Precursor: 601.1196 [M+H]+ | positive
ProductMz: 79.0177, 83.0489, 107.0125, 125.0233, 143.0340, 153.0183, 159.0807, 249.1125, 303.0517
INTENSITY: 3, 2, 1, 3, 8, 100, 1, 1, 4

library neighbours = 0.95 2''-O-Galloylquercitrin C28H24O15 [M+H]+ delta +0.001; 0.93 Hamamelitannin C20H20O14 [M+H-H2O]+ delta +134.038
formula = C28H24O15
fragments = 303.0517 C15H11O7+; 153.0183 C7H5O4+; 143.0340 C6H7O4+
diagnostic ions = 153.0183 = flavonoid A-ring RDA ion (1,3A+)
class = Phenylpropanoids and polyketides > Flavonoids > Flavonoid glycosides
name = 3''-Galloylquercitrin
smiles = CC1OC(Oc2c(-c3ccc(O)c(O)c3)oc3cc(O)cc(O)c3c2=O)C(O)C(OC(=O)c2cc(O)c(O)c(O)c2)C1O
instrument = Orbitrap ID-X
collision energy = 60% (normalized)
